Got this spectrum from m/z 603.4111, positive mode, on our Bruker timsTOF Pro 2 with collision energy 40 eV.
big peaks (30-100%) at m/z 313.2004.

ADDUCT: [2M+Na]+
FORMULA: C16H26N4O
